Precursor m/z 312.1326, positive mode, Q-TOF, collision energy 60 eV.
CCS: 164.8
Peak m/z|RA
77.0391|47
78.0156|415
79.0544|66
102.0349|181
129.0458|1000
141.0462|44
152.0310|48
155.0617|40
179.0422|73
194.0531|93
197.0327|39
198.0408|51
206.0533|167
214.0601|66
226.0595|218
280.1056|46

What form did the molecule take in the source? [M+H]+. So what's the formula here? C15H16F3N3O. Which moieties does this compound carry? alcohol; benzene ring; piperidine; pyrimidine; trifluoromethyl. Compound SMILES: OCC1CCCN(c2nc(C(F)(F)F)nc3ccccc23)C1.
